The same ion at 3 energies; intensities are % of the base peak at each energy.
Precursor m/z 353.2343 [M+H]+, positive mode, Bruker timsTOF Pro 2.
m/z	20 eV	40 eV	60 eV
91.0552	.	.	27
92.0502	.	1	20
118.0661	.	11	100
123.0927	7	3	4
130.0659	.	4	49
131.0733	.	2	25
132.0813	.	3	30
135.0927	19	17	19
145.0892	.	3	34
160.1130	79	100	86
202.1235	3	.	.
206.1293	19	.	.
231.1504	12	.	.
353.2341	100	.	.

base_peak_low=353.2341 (C21H29N4O+); base_peak_high=118.0661 (C8H8N+)
Q: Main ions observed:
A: 231.1504 C14H19N2O+, 206.1293 C11H16N3O+, 160.1130 C11H14N+, 145.0892 C10H11N+, 135.0927 C8H11N2+, 132.0813 C9H10N+, 131.0733 C9H9N+, 130.0659 C9H8N+
Q: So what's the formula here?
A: C21H28N4O
Q: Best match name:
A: N-{[2-(dimethylamino)pyridin-3-yl]methyl}-3-(2-methyl-1,2,3,4-tetrahydroquinolin-1-yl)propanamide
Q: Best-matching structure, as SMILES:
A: CC1CCc2ccccc2N1CCC(=O)NCc1cccnc1N(C)C
